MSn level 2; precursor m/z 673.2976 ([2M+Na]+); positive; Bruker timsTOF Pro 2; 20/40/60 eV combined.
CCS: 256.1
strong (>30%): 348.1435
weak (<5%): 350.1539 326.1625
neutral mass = 325.1539
formula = C17H19N5O2
precursor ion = C34H38N10NaO4+
fragments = 348.1435 C17H19N5NaO2+
rdbe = 11
